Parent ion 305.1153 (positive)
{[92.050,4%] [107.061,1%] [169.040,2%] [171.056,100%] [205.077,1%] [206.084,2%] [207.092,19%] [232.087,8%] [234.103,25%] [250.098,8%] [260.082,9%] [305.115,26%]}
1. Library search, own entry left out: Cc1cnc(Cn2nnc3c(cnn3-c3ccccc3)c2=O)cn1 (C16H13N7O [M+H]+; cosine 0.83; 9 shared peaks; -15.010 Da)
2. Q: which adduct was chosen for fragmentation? [M+H]+
3. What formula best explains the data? C16H12N6O
4. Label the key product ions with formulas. 92.050 C6H6N+
5. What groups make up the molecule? benzene ring; pyridine; pyrazole
6. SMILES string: O=c1c2cnn(-c3ccccc3)c2nnn1Cc1ccccn1
7. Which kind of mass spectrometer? Bruker timsTOF Pro 2
8. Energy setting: 20 eV
9. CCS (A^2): 172.0
